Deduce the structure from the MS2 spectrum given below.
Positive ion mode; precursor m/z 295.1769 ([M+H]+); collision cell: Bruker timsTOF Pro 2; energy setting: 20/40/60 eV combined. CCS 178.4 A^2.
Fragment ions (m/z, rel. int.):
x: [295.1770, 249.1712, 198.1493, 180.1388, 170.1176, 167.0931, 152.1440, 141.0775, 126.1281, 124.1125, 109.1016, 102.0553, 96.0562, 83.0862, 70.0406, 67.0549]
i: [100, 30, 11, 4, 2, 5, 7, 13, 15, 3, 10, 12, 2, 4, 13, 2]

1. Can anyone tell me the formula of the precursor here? C14H23N4O3+
2. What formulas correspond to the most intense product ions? 249.1712 C13H21N4O+; 198.1493 C11H20NO2+; 152.1440 C10H18N+; 141.0775 C5H9N4O+; 126.1281 C8H16N+; 109.1016 C8H13+; 102.0553 C4H8NO2+; 70.0406 C2H4N3+
3. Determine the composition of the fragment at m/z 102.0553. C4H8NO2+
4. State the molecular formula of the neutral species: C14H22N4O3
5. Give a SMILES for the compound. CC(C(=O)NC(CC1CCCCC1)C(=O)O)n1cncn1
6. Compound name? 3-cyclohexyl-2-[2-(1H-1,2,4-triazol-1-yl)propanamido]propanoic acid
